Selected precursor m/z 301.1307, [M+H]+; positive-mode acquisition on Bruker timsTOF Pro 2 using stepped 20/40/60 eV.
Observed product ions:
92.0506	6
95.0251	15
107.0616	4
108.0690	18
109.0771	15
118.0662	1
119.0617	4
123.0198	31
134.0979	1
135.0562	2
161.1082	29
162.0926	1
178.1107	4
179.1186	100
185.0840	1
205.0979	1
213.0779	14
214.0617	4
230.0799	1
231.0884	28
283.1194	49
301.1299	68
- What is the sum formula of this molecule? C15H16N4O3
- Give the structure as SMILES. CC(C)C(=O)Nc1ccc(NC(=O)c2ccc(=O)[nH]n2)cc1
- Library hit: N-[4-(2-methylpropanamido)phenyl]-6-oxo-1,6-dihydropyridazine-3-carboxamide
